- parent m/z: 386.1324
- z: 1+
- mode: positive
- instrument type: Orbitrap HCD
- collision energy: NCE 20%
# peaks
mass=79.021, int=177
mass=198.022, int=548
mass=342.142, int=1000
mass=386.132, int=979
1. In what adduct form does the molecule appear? [M+H]+
2. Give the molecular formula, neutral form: C20H17F2N3O3
3. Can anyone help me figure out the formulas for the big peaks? 342.142 C19H18F2N3O+, 198.022 C11H3FN2O+
4. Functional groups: carboxylic acid, secondary amine, aniline nitrogen, benzene ring, pyridine, piperazine, aryl fluoride
5. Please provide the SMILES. n1(-c2ccc(F)cc2)cc(C(=O)O)c(=O)c2cc(F)c(N3CCNCC3)cc21
6. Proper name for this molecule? Sarafloxacin
